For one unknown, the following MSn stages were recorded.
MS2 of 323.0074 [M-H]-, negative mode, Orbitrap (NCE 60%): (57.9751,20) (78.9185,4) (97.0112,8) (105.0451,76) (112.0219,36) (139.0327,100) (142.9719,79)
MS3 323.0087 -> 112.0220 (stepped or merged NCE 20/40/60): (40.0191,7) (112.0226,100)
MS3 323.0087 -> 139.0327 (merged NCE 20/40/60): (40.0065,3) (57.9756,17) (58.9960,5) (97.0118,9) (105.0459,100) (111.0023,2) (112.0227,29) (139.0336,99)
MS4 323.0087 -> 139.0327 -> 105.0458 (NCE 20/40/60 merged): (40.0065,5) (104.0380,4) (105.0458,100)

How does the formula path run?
C14H12ClN2OS2- -(C9H6ClNOS)-> C5H6NS-
Write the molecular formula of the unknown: C14H13ClN2OS2
Report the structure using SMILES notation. O=C(CSc1ccc(Cl)cc1)Nc1nc2c(s1)CCC2
